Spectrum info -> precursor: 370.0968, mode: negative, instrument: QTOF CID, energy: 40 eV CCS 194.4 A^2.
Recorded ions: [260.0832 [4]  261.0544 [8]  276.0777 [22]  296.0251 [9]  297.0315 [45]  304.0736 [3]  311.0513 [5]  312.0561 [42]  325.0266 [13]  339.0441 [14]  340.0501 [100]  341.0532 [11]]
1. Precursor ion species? [M-H]-
2. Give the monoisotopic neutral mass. 371.1037
3. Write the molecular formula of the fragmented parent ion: C19H17ClN3O3-
4. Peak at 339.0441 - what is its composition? C17H10ClN3O3-
5. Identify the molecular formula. C19H18ClN3O3
6. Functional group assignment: amide, methoxy, benzene ring, pyrazole, aryl chloride
7. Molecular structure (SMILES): COc1ccc(NC(=O)c2cn(C)nc2-c2ccccc2Cl)cc1OC
